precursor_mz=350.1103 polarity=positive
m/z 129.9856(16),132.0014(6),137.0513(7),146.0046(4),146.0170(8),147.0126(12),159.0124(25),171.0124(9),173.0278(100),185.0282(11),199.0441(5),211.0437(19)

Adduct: [M+H]+. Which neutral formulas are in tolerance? C9H18F3N5O4S (-0.4 ppm), C14H21ClFN3O2S (+0.9 ppm), C12H20FN5O2S2 (-3.5 ppm), C18H18F2NO2P (-3.7 ppm), C11H16F5N3O4 (-8.8 ppm); 86 CHNOPSFCl formulas within 10 ppm. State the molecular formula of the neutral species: C14H21ClFN3O2S. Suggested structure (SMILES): c1(N2CCCC(CNS(=O)(=O)C(C)C)C2)ncc(Cl)cc1F. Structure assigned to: N-{[1-(5-chloro-3-fluoropyridin-2-yl)piperidin-3-yl]methyl}propane-2-sulfonamide. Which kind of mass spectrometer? Bruker timsTOF Pro 2. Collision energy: 60 eV. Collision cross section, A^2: 173.7.
